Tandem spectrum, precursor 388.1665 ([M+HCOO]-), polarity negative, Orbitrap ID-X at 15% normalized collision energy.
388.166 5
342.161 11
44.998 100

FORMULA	C14H25N5O3S
FRAGMENTS	342.161 C14H24N5O3S-
GROUPS	amide, sulfonamide, piperidine
SMILES	Cn1nncc1S(=O)(=O)N1CCCC(CNC(=O)C(C)(C)C)C1
